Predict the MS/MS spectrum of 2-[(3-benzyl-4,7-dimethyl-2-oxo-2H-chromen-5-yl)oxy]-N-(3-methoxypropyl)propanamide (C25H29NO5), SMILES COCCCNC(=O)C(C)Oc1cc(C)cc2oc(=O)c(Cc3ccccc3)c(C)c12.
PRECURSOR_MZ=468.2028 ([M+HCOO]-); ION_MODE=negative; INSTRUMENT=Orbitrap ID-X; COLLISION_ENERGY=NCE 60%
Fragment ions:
+++ [above 30% of base peak]: 279.102; 44.998
++ [5-30%]: 350.175; 288.102; 264.078
+ [below 5%]: 260.107
